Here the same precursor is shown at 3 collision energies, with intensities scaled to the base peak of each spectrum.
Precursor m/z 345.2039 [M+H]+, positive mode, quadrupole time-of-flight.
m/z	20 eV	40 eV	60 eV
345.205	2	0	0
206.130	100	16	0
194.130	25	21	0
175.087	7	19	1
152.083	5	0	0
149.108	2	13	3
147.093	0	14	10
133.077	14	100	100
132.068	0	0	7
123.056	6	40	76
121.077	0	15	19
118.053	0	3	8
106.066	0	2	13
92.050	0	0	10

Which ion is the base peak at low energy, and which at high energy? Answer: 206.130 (C11H16N3O+) and 133.077 (C8H9N2+), respectively.
Fragments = 206.130 C11H16N3O+, 194.130 C10H16N3O+, 175.087 C10H11N2O+, 149.108 C9H13N2+, 147.093 C9H11N2+, 133.077 C8H9N2+, 123.056 C6H7N2O+, 121.077 C7H9N2+
Formula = C17H24N6O2
Smiles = Cc1cc(C(=O)NCC2CCC(=O)N(C)C2c2cnn(C)c2)nn1C
